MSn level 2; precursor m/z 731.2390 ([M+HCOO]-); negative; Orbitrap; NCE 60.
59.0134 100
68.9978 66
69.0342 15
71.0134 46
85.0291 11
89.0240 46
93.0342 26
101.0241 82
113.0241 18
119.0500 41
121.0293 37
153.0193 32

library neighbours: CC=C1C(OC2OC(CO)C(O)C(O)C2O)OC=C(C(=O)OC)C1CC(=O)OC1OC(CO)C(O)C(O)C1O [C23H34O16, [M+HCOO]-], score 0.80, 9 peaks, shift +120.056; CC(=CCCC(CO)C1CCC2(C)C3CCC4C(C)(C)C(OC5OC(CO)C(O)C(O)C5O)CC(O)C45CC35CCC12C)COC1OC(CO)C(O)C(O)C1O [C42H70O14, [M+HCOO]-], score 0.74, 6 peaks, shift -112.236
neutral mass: 686.2422
formula: C31H42O17
fragments: 101.0241 C4H5O3-; 68.9978 C3HO2-; 59.0134 C2H3O2-
diagnostic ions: 113.0241 = hexuronic-acid or hexose ring fragment; 59.0134 = acetate or sugar cross-ring ion
class: Lipids and lipid-like molecules / Saccharolipids
np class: Terpenoids; Monoterpenoids
name: Nuezhenide
smiles: CC=C1C(OC2OC(CO)C(O)C(O)C2O)OC=C(C(=O)OC)C1CC(=O)OCC1OC(OCCc2ccc(O)cc2)C(O)C(O)C1O
main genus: Ligustrum
